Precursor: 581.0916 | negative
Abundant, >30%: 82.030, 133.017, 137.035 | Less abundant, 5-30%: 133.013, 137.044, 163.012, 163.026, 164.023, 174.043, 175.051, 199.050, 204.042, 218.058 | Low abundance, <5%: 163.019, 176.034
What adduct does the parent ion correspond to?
[2M-H]-
Predicted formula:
C12H9N3O6
Major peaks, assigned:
218.058 C10H8N3O3-, 137.035 C6H5N2O2-, 82.030 C4H4NO-
Which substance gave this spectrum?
3-(5-methyl-1,2-oxazole-3-amido)-5-nitrobenzoic acid
Identify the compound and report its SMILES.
Cc1cc(C(=O)Nc2cc(C(=O)O)cc([N+](=O)[O-])c2)no1
Instrument:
Bruker timsTOF Pro 2
Energy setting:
60 eV
CCS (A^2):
239.4
